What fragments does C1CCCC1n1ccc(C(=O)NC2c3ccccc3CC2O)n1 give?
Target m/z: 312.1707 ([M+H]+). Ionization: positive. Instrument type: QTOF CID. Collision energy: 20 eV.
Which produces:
HIGH (>30%): 163.0874 [C9H11N2O+], 180.1138 [C9H14N3O+] | MID (5-30%): 133.0657 [C9H9O+] | LOW (<5%): 95.0252 [C4H3N2O+], 312.1718 [C18H22N3O2+]
CCS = 178.8
